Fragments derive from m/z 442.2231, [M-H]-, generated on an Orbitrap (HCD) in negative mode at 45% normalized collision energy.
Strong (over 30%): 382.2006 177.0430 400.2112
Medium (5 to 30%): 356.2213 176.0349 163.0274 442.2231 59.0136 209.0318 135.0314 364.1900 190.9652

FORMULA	C25H33NO6
SMILES	CC(=O)OC1CC2(C)C(CCC(C)C23Cc2c(O)cc4c(c2O3)CNC4=O)C(C)(C)C1O
NAME	Stachyin A
